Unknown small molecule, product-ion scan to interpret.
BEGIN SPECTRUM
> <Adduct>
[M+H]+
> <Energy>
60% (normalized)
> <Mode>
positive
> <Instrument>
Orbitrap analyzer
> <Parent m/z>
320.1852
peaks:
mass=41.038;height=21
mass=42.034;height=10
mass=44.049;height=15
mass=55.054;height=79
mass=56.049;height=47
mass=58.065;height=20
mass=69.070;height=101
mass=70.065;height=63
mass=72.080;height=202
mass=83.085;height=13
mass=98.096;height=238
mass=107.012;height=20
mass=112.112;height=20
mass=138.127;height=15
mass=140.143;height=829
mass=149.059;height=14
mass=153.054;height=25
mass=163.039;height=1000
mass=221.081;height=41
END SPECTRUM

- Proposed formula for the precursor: C18H26NO4+
- MS2 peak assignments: 163.039 C9H7O3+, 140.143 C9H18N+, 98.096 C6H12N+, 72.080 C4H10N+, 70.065 C4H8N+, 69.070 C5H9+, 56.049 C3H6N+, 55.054 C4H7+
- Formula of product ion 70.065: C4H8N+
- Neutral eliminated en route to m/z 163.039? C9H19NO
- Which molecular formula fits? C18H25NO4
- What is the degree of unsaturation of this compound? 7
- Structure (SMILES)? CC1CCN(CC(C)OC(=O)c2ccc3c(c2)OCCO3)CC1
- Structure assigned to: 1-(4-methylpiperidin-1-yl)propan-2-yl 2,3-dihydro-1,4-benzodioxine-6-carboxylate
